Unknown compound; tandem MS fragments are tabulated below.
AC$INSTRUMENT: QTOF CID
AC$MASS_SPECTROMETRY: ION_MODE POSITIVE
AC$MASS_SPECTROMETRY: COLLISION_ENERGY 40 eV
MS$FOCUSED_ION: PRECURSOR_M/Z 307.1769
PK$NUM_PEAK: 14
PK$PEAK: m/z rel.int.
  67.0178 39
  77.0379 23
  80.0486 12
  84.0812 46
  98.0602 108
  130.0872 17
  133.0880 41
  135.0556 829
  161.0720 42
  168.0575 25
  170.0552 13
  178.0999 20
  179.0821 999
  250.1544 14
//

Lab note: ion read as [M+H]+, so M = 307.1769 - 1.0073 = 306.1696 Da.
Mass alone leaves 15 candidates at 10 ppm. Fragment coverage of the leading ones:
C15H22N4O3 +1.4 ppm, 99%
C10H23ClN8O +4.2 ppm, 58%
C9H23N8O2P +4.8 ppm, 18%
C13H19FN8 -6.7 ppm, 49%
C15H22N4O3 accounts for the largest share of fragment intensity and is selected (+1.4 ppm, RDBE 7).
Key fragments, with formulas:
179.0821 C9H11N2O2+, loss of C6H12N2O
161.0720 C9H9N2O+, loss of C6H14N2O2
135.0556 C7H7N2O+, loss of C8H16N2O2
98.0602 C5H8NO+, loss of C10H15N3O2
84.0812 C5H10N+, loss of C10H13N3O3
67.0178 C4H3O+, loss of C11H20N4O2
Fragment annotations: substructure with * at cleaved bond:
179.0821 *C(=O)c1n[nH]c2c1CC(C)OC2C
In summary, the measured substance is CC1Cc2c(C(=O)N3CC(=O)NC(C)(C)C3)n[nH]c2C(C)O1, of composition C15H22N4O3.
